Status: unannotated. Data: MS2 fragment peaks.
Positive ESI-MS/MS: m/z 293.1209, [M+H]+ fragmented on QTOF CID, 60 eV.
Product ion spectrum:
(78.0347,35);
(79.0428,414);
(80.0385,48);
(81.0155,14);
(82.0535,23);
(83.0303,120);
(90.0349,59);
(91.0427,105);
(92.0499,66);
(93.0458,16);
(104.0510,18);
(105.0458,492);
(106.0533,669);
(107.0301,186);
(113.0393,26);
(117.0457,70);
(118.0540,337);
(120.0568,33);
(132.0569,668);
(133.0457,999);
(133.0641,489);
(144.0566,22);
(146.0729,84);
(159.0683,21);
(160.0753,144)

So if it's [M+H]+, the molecule itself is 293.1209 - 1.0073 = 292.1136 Da.
Mass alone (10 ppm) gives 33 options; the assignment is C17H13FN4, error +4.1 ppm, RDBE 13.
What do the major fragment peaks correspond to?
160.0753 C8H8N4+, loss of C9H6F
146.0729 C8H8N3+, loss of C9H6FN
133.0457 C9H6F+, loss of C8H8N4
92.0499 C6H6N+, loss of C11H8FN3
90.0349 C6H4N+, loss of C11H10FN3
The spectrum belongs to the C17H13FN4 compound Fc1ccc(C#CCNc2ccc(-n3cncn3)cc2)cc1.
